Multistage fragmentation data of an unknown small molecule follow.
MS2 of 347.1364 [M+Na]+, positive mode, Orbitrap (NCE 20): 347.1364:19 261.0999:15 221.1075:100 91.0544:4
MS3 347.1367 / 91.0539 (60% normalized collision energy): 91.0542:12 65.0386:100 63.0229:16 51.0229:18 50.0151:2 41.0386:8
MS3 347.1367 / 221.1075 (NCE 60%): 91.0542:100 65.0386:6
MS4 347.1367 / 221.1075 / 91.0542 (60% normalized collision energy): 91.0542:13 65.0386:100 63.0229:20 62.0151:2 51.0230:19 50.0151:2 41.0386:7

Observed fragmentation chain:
C19H20N2NaO3+, minus C12H13N2NaO3 gives C7H7+
C19H20N2NaO3+, minus C4H7NaO3 gives C15H13N2+, minus C8H6N2 gives C7H7+
{"formula": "C19H20N2O3", "class": "Organoheterocyclic compounds > Benzopyrazoles > Indazoles", "name": "Bindarit", "smiles": "c1cccc2c1c(COC(C)(C)C(=O)O)nn2Cc1ccccc1"}
